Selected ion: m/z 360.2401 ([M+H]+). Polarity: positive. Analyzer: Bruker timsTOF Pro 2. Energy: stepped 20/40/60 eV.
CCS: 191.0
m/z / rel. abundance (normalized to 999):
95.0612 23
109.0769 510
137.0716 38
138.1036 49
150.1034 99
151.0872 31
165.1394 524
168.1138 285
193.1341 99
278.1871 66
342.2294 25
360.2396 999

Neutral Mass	359.2321
Formula	C19H29N5O2
Rdbe	8
Smiles	Cc1nn(CC(C)C)c(C)c1CC(=O)NC1CCOC1c1cnn(C)c1
